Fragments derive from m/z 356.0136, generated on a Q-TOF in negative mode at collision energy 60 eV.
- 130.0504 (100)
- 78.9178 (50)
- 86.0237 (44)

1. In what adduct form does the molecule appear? [M-H]-
2. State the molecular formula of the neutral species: C14H16BrNO5
3. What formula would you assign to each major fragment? 130.0504 C5H8NO3-; 86.0237 C3H4NO2-; 78.9178 Br-
4. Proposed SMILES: O1CCOC(C(=O)NC(CC(=O)O)c2ccc(Br)cc2)C1
